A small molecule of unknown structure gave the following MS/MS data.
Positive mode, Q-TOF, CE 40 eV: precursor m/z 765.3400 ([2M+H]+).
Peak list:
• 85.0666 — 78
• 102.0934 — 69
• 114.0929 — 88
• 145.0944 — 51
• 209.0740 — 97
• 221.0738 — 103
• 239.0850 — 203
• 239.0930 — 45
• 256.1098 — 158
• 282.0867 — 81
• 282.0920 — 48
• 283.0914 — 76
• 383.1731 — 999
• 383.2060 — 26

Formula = C19H27ClN2O4
Groups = methoxy; urea; benzene ring; aryl chloride
Smiles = O(C)C1CC(NC(=O)NCC2(c3cc(Cl)ccc3OC)CCOCC2)C1
